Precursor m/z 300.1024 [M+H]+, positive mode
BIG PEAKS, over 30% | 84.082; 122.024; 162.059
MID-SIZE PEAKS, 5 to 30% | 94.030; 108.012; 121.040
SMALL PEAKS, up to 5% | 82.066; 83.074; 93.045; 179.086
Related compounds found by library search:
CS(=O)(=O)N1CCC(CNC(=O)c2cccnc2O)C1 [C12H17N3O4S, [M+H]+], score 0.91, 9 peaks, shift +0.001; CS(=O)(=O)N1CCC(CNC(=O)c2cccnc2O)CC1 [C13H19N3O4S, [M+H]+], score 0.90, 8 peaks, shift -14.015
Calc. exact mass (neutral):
299.0940
Candidate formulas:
C10H22NO5PS (-1.7 ppm), C12H17N3O4S (+3.8 ppm), C10H14FN7OS (-4.5 ppm), C11H20Cl2FN3O (-5.4 ppm); 43 CHNOPSFCl formulas within 10 ppm
Composition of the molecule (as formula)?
C12H17N3O4S
Give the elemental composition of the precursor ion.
C12H18N3O4S+
Annotated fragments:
162.059 C6H12NO2S+, 122.024 C6H4NO2+, 84.082 C5H10N+
Total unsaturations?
6
Top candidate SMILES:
CS(=O)(=O)N1CCCC(NC(=O)c2cccnc2O)C1
Which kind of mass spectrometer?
Bruker timsTOF Pro 2
Collision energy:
40 eV
Collision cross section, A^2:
164.7
